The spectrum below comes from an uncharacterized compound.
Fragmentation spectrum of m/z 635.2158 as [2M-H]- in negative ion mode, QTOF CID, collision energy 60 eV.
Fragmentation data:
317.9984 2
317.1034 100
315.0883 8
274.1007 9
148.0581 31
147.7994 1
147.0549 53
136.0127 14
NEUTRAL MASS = 318.1117
PRECURSOR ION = C36H27N8O4-
FORMULA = C18H14N4O2
RDBE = 14
SMILES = Cn1c(=O)[nH]c2ccc(C(=O)Nc3cnc4ccccc4c3)cc21
NAME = 3-methyl-2-oxo-N-(quinolin-3-yl)-2,3-dihydro-1H-1,3-benzodiazole-5-carboxamide
